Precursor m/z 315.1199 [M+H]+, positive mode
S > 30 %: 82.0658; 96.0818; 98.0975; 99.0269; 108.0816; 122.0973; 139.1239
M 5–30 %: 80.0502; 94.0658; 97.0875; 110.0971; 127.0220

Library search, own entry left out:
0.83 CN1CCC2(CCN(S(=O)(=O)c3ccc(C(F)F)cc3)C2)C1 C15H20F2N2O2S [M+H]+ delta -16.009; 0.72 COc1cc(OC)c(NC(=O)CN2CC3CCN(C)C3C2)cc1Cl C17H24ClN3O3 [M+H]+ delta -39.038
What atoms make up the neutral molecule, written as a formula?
C14H22N2O2S2
Identify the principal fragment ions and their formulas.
139.1239 C8H15N2+; 122.0973 C8H12N+; 110.0971 C7H12N+; 108.0816 C7H10N+; 99.0269 C5H7S+; 98.0975 C6H12N+; 96.0818 C6H10N+; 82.0658 C5H8N+
Which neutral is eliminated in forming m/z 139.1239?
C6H8O2S2
Substructure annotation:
tertiary amine; sulfonamide; pyrrolidine; thiophene
Predicted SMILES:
Cc1cc(S(=O)(=O)N2CCC3(CCN(C)C3)C2)sc1C
Can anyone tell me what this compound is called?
2-[(4,5-dimethylthiophen-2-yl)sulfonyl]-7-methyl-2,7-diazaspiro[4.4]nonane
Instrument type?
Bruker timsTOF Pro 2
Which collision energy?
60 eV
Collision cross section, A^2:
177.3
